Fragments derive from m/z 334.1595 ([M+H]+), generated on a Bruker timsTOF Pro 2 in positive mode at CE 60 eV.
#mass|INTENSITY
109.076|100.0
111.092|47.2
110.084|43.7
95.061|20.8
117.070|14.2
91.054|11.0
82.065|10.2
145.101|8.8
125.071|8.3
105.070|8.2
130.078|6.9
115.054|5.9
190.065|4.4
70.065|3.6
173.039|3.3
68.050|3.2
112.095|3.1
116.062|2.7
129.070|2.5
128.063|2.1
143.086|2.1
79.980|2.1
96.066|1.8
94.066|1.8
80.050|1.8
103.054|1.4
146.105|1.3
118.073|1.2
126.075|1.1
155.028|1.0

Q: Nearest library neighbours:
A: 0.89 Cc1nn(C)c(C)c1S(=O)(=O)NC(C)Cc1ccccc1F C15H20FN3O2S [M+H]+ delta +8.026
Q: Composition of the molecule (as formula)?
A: C17H23N3O2S
Q: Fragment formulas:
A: 111.092 C6H11N2+; 110.084 C6H10N2+; 109.076 C6H9N2+
Q: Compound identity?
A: N-(3,3-dimethyl-2,3-dihydro-1H-inden-1-yl)-1,3,5-trimethyl-1H-pyrazole-4-sulfonamide
Q: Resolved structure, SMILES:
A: Cc1nn(C)c(C)c1S(=O)(=O)NC1CC(C)(C)c2ccccc21
